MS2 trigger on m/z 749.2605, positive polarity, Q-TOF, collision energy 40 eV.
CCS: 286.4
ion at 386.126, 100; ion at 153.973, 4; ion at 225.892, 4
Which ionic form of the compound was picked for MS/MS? [2M+Na]+
Neutral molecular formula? C16H21N5O3S
Proposed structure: c12nnc(-c3sc(N4CCOCC4)nc3C)n1CC(C(=O)OC)CC2
